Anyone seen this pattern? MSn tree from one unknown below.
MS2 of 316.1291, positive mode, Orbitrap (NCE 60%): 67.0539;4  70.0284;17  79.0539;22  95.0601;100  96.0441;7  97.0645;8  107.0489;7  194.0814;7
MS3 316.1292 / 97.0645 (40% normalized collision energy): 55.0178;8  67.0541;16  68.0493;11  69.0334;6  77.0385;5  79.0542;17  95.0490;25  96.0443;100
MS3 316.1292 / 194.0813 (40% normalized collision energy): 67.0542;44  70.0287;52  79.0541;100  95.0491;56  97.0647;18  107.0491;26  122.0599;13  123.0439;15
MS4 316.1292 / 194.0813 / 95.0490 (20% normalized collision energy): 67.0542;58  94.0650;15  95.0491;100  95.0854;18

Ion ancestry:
C16H18N3O4+, minus C10H9N3O3 gives C6H9O+
C16H18N3O4+, minus C6H6N2O gives C10H12NO3+, minus C4H5NO2 gives C6H7O+
Question: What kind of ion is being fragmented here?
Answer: [M+H]+
Question: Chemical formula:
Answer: C16H17N3O4
Question: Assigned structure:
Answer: CC(C(=O)Nc1ccncc1)N1C(=O)C2C3CCC(O3)C2C1=O
